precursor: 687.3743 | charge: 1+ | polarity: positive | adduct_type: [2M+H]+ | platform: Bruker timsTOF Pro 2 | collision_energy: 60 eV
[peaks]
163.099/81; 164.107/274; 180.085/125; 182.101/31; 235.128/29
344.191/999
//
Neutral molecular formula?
C18H25N5S
What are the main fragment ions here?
344.191 C18H26N5S+; 182.101 C10H16NS+; 180.085 C10H14NS+; 164.107 C8H12N4+; 163.099 C8H11N4+
Functional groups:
tertiary amine, thiazole
Name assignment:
2-cyclohexyl-4-({3-cyclopropyl-5H,6H,7H,8H-[1,2,4]triazolo[4,3-a]pyrazin-7-yl}methyl)-1,3-thiazole
Which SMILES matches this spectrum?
c1sc(C2CCCCC2)nc1CN1CCn2c(nnc2C2CC2)C1
